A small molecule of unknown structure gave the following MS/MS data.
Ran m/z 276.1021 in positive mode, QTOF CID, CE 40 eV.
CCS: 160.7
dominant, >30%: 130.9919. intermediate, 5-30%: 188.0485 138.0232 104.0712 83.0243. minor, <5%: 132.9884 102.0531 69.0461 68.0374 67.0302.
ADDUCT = [M+H]+
FORMULA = C10H17N3O4S
SMILES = CC(C(=O)O)N(C)S(=O)(=O)c1cnn(C(C)C)c1
